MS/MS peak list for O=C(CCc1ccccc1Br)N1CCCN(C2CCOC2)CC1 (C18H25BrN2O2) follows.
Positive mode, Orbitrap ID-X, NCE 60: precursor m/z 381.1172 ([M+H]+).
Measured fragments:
58.065=0.35
72.080=0.13
104.062=0.37
114.091=0.19
143.118=0.14
168.965=0.11
171.149=0.35
182.980=1.00
